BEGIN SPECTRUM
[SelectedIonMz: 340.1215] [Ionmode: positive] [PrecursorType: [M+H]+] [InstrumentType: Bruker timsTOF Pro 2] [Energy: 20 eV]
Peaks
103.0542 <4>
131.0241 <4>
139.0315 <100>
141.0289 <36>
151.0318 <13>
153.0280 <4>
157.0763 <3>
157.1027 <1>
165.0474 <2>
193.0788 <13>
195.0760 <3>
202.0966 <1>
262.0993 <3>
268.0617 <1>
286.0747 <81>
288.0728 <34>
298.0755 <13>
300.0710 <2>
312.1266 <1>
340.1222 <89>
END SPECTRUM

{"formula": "C19H18ClN3O", "groups": "amide; nitrile; benzene ring; pyridine; aryl chloride", "smiles": "C(#N)c1ccc(C(=O)N(CCc2ccc(Cl)cc2)CC2CC2)nc1", "name": "N-[2-(4-chlorophenyl)ethyl]-5-cyano-N-(cyclopropylmethyl)pyridine-2-carboxamide"}
